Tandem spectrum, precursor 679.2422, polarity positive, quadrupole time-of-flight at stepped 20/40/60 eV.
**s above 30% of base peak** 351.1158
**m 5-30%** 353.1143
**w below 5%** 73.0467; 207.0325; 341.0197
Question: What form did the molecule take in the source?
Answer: [2M+Na]+
Question: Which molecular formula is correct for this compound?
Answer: C15H21FN2O3S
Question: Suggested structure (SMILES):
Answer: O=S1(=O)CCCN(CC(=O)N(C)Cc2ccc(F)cc2)CC1
